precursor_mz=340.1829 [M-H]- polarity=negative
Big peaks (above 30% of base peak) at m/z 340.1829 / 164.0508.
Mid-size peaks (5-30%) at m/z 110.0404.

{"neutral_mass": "341.1903", "formula": "C20H24FN3O", "name": "N-(4-fluorophenyl)-3-[4-(2-methylphenyl)piperazin-1-yl]propanamide", "smiles": "Cc1ccccc1N1CCN(CCC(=O)Nc2ccc(F)cc2)CC1", "instrument": "Orbitrap ID-X", "collision_energy": "NCE 20/45/60 merged"}
